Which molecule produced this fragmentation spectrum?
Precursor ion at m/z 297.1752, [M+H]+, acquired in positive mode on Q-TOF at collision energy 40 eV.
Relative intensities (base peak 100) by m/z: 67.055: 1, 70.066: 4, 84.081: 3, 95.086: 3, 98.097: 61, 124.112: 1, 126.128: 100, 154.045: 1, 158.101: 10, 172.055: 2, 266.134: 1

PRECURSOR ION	C14H25N4OS+
FRAGMENTS	158.101 C8H16NS+, 126.128 C8H16N+, 98.097 C6H12N+, 70.066 C4H8N+
FORMULA	C14H24N4OS
GROUPS	alcohol, tertiary amine, thioether, piperidine
SMILES	CN1CCCCC1CCSc1nnc(CO)n1C1CC1
